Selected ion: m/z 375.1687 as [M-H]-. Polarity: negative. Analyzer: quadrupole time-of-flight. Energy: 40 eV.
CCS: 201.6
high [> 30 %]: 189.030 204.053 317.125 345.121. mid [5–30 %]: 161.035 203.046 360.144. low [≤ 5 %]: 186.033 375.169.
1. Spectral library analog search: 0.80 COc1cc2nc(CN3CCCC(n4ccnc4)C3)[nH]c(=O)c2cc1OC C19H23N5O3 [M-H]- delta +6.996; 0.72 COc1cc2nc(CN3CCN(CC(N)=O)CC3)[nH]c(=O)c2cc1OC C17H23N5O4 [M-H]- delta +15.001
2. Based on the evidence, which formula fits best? C18H24N4O5
3. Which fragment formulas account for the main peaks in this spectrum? 360.144 C17H20N4O5-, 345.121 C16H17N4O5-, 317.125 C15H17N4O4-, 204.053 C10H8N2O3-, 189.030 C9H5N2O3-
4. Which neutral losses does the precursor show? CH3 (a methyl radical) to 360.144
5. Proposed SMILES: C1CN(C(=O)OCC)CCN1Cc1nc2cc(OC)c(OC)cc2c(=O)[nH]1
